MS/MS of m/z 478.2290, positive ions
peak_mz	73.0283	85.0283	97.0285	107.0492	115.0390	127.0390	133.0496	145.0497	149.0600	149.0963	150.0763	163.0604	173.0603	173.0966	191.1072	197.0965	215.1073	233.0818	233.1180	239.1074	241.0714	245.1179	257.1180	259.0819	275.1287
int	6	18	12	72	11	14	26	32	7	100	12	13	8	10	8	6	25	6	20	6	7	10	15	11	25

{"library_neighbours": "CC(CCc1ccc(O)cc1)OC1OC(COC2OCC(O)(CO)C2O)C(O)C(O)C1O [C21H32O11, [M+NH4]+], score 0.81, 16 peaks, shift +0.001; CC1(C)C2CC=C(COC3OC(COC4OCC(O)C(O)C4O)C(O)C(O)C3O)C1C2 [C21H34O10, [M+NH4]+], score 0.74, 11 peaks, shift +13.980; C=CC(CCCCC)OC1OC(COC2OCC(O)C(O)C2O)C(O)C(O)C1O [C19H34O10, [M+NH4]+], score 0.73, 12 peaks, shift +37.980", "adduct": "[M+NH4]+", "candidate_formulas": "C21H36Cl2F2O4 (-1.5 ppm), C21H32O11 (+1.5 ppm), C20H36ClF3N2S2 (-1.9 ppm), C23H24N8O3 (-4.3 ppm); 108 CHNOPSFCl formulas within 5 ppm", "formula": "C21H32O11", "fragments": "149.0963 C10H13O+; 145.0497 C6H9O4+; 107.0492 C7H7O+", "class": "Lipids and lipid-like molecules > Fatty Acyls > Fatty acyl glycosides", "np_class": "Shikimates and Phenylpropanoids; Phenylethanoids (C6-C2)", "smiles": "CC(CCc1ccc(O)cc1)OC1OC(COC2OC(CO)C(O)C2O)C(O)C(O)C1O", "name": "6''-Arabinosylrhododendrin", "instrument": "Orbitrap ID-X", "collision_energy": "20% (normalized)"}
